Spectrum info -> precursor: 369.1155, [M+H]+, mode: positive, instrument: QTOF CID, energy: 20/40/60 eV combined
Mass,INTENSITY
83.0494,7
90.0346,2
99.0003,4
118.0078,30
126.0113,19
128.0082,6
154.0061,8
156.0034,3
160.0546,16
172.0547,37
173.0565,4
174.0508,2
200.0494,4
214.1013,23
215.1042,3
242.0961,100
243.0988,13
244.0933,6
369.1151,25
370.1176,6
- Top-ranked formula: C16H21ClN4O2S
- Propose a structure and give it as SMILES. CCCn1c(O)nnc1SC(C(=O)Nc1ccccc1Cl)C(C)C
